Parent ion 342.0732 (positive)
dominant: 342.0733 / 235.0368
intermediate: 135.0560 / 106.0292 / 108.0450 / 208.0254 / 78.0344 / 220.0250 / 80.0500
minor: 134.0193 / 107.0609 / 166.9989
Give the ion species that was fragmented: [M+H]+. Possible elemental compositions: C17H15N3OS2 (+0.8 ppm), C8H15F4N3O5S (-2.7 ppm), C11H17FNO8P (-4.9 ppm), C11H9F2N7O4 (-7.3 ppm); 98 CHNOPSFCl formulas within 10 ppm. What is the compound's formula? C17H15N3OS2. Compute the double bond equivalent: 12. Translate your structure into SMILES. Cc1nc(-c2cc3c(s2)CCN(C(=O)c2cccnc2)C3)cs1. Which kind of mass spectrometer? Bruker timsTOF Pro 2. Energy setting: 20/40/60 eV combined. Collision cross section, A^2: 170.1.
